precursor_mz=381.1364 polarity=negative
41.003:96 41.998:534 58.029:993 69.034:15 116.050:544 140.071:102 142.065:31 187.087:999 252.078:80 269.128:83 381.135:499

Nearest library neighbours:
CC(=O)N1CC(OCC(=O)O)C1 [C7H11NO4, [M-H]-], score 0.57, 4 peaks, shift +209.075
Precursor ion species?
[M-H]-
What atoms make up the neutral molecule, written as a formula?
C22H23ClN2O2
List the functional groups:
amide, alcohol, benzene ring, indole, piperidine, aryl chloride
Structure, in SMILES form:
O=C(CCc1c[nH]c2ccccc12)N1CCC(O)(c2ccc(Cl)cc2)CC1
What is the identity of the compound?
1-[4-(4-chlorophenyl)-4-hydroxypiperidin-1-yl]-3-(1H-indol-3-yl)propan-1-one
Instrument:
Orbitrap ID-X, MSn scans merged into one pseudo-MS2
Collision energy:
NCE 20/30/40/60 merged
